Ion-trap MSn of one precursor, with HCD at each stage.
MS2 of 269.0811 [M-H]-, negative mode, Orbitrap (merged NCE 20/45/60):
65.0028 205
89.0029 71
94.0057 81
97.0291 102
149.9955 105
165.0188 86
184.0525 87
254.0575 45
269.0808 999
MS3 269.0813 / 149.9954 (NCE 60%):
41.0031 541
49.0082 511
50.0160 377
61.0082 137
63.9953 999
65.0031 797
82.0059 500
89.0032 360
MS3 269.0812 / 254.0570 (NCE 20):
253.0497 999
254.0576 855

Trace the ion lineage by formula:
C16H13O4-, minus C9H11 gives C7H2O4-
C16H13O4-, minus CH3 gives C15H10O4-
{"formula": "C16H14O4", "np_class": "Shikimates and Phenylpropanoids > Flavonoids", "smiles": "COc1cc(O)cc2c1C(=O)CC(c1ccccc1)O2", "name": "Alpinetin", "reported_from": "Boesenbergia rotunda, Alpinia mutica, Mikania micrantha, Etlingera elatior and 11 more"}
